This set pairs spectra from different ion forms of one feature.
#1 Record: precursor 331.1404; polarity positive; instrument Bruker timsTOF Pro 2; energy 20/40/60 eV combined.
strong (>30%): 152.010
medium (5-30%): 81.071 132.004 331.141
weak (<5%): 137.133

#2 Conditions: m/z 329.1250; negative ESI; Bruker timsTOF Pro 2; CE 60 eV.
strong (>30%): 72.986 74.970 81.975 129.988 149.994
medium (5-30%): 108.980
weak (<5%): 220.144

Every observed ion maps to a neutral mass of 330.1331 from 331.1404 as [M+H]+; 330.1323 from 329.1250 as [M-H]-.
{"formula": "C14H20F2N4OS", "fragments": "from the [M+H]+ precursor, 152.010 C3H4F2N3S+; 137.133 C10H17+; 81.071 C6H9+", "smiles": "CC1(C)C2CCC1(C)C(NC(=O)Nc1nnc(C(F)F)s1)C2"}
